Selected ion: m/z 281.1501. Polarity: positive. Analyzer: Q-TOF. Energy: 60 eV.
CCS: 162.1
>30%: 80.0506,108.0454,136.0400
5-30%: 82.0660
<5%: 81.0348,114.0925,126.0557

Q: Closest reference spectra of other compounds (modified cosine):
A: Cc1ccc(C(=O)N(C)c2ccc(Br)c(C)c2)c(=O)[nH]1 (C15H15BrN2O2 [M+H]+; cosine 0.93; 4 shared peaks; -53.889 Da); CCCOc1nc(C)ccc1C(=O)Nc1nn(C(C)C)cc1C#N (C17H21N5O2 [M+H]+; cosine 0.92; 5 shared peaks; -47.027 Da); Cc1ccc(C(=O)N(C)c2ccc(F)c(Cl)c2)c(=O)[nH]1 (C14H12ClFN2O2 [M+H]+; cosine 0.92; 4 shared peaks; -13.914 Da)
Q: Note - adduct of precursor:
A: [M+H]+
Q: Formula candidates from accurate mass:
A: C14H20N2O4 (+1.8 ppm), C12H25FN2S2 (-5.3 ppm), C12H17FN6O (-7.0 ppm), C13H23F2O2P (+8.7 ppm), C14H21ClN4 (-9.5 ppm); 18 CHNOPSFCl formulas within 10 ppm
Q: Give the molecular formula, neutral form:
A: C14H20N2O4
Q: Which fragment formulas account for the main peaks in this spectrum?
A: 136.0400 C7H6NO2+; 108.0454 C6H6NO+; 80.0506 C5H6N+
Q: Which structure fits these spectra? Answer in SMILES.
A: COCC1CC(OC)CN1C(=O)c1ccc(C)[nH]c1=O
Q: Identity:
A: 3-[(2S,4S)-4-methoxy-2-(methoxymethyl)pyrrolidine-1-carbonyl]-6-methyl-1,2-dihydropyridin-2-one
